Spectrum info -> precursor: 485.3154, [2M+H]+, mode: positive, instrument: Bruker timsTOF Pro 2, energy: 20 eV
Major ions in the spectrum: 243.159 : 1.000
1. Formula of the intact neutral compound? C14H18N4
2. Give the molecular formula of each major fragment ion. 243.159 C14H19N4+
